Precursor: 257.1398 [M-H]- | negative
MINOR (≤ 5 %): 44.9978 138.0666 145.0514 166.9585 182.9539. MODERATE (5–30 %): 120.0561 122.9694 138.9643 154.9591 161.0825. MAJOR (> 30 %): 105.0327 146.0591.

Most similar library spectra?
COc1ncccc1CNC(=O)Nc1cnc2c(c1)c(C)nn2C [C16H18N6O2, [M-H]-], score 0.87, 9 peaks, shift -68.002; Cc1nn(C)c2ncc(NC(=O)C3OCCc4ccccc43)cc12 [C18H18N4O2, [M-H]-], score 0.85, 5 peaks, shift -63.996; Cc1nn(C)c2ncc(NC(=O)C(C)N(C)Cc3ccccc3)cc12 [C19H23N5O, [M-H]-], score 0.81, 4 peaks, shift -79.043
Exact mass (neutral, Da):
258.1481
Q: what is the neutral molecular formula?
C14H18N4O
MS2 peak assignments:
161.0825 C8H9N4-; 146.0591 C7H6N4-
Moieties:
amide, pyridine, pyrazole
Identify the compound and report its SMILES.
Cc1nn(C)c2ncc(NC(=O)C3CC3(C)C)cc12
Which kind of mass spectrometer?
Orbitrap ID-X
Which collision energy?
NCE 60
